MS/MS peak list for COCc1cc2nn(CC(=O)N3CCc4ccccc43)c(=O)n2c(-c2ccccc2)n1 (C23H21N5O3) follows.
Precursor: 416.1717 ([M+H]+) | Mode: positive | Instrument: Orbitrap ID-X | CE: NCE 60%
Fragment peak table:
100.0754;12
104.0491;66 (C7H6N+)
117.0569;5 (C8H7N+)
118.0648;26 (C8H8N+)
120.0804;7 (C8H10N+)
128.0490;8 (C9H6N+)
130.0648;26 (C9H8N+)
132.0804;100 (C9H10N+)
136.0503;64
139.0498;18
144.0804;33 (C10H10N+)
146.0597;77 (C9H8NO+)
158.0597;4 (C10H8NO+)
173.0709;80
199.0865;18
210.0661;7 (C12H8N3O+)
211.0742;43
242.0926;32
269.1036;6 (C14H13N4O2+)
